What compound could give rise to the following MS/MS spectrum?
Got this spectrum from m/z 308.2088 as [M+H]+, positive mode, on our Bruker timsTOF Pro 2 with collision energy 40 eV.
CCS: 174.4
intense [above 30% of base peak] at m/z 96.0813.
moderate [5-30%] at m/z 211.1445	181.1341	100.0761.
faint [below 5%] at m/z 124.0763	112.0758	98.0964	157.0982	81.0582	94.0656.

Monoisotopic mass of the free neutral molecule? 307.2008. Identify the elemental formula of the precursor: C15H26N5O2+. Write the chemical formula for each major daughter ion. 211.1445 C11H19N2O2+, 181.1341 C10H17N2O+, 96.0813 C6H10N+. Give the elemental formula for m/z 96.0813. C6H10N+. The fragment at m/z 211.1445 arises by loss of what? C4H7N3. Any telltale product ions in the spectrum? 100.0761 = methylene-morpholinium. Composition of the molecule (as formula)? C15H25N5O2. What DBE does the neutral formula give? 6. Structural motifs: amide; tertiary amine; piperidine; morpholine. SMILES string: Cc1nc(C)n(C2CCCN(CC(=O)N3CCOCC3)C2)n1.
